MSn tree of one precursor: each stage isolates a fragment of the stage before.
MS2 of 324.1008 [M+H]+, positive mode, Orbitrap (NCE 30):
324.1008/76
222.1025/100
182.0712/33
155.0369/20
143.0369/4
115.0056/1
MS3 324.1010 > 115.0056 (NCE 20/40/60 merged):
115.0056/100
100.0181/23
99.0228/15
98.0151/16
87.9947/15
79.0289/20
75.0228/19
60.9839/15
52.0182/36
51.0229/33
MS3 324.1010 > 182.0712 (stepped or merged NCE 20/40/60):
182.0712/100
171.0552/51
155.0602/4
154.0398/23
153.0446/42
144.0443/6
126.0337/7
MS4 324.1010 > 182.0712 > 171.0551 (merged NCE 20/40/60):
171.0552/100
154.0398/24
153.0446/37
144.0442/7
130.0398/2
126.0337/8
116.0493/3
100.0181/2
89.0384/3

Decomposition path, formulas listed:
C17H15ClN5+ -(C13H11N3)-> C4H4ClN2+
C17H15ClN5+ -(C6H7ClN2)-> C11H8N3+
1. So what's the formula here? C17H14ClN5
2. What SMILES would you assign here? N#Cc1cc(N2CC(Cn3cc(Cl)cn3)C2)nc2ccccc12
3. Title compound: 2-{3-[(4-chloro-1H-pyrazol-1-yl)methyl]azetidin-1-yl}quinoline-4-carbonitrile
